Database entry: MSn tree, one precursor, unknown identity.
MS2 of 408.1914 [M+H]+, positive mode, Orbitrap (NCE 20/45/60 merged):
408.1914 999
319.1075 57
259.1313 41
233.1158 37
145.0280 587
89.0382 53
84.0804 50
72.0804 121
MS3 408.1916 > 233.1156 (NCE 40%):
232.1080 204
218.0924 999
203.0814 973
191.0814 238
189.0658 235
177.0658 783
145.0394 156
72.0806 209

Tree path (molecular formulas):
C23H26N3O4+ -(C11H11O2)-> C12H15N3O2+
State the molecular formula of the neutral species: C23H25N3O4. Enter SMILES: CCN1CCN(c2ccc(C(=O)OC)cc2NC(=O)c2cc3ccccc3o2)CC1.
